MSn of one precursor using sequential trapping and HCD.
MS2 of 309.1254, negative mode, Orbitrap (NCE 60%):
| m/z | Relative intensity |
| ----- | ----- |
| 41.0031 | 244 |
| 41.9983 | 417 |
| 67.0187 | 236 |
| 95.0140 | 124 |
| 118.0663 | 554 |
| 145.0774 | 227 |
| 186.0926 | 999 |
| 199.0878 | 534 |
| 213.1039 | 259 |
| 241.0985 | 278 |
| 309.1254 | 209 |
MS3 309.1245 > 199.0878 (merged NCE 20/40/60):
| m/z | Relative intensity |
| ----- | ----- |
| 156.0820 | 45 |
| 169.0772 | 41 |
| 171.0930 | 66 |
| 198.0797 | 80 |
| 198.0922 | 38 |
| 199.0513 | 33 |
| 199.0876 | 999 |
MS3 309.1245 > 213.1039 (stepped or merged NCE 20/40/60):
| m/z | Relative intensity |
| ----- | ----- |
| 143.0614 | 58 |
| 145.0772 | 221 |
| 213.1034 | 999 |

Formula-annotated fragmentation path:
C18H17N2O3- -(C6H6O2)-> C12H11N2O-
C18H17N2O3- -(C5H4O2)-> C13H13N2O-
Adduct: [M-H]-
Formula: C18H18N2O3
Smiles: O=C(Nc1ccc2c(c1)CN(C(=O)c1ccco1)CC2)C1CC1
